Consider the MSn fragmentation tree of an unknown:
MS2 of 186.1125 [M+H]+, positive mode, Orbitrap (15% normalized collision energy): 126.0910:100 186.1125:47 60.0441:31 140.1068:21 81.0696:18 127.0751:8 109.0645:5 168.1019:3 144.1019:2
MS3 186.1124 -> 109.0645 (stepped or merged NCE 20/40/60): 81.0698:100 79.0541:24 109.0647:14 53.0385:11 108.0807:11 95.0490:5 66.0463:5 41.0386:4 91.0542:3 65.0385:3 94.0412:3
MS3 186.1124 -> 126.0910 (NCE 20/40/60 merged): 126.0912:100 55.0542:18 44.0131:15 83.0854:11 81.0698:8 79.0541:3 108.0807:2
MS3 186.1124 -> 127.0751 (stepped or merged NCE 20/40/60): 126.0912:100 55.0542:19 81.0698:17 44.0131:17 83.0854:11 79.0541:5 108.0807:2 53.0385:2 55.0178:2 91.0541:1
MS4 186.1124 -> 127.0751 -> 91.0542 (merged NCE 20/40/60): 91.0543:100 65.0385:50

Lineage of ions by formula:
C9H16NO3+ -(C2H7NO2)-> C7H9O+
C9H16NO3+ -(C2H4O2)-> C7H12NO+
C9H16NO3+ -(C2H5NO)-> C7H11O2+ -(H4O2)-> C7H7+
formula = C9H15NO3
smiles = CC(=O)NC1CCC(C(=O)O)CC1
